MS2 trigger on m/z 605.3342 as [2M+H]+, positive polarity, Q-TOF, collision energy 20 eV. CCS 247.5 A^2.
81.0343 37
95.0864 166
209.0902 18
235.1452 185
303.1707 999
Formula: C17H22N2O3
Precursor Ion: C34H45N4O6+
Smiles: O=C(NC(C1CC1)C1CC1)C1CC(=O)N(Cc2ccco2)C1
Name: N-(dicyclopropylmethyl)-1-[(furan-2-yl)methyl]-5-oxopyrrolidine-3-carboxamide
